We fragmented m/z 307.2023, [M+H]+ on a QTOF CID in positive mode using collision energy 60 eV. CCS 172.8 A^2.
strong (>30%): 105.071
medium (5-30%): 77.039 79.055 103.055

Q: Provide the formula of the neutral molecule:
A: C17H26N2O3
Q: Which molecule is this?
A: 1-(2-hydroxyethyl)-1-[(4-methylphenyl)methyl]-3-[1-(oxolan-3-yl)ethyl]urea
Q: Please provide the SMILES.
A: Cc1ccc(CN(CCO)C(=O)NC(C)C2CCOC2)cc1
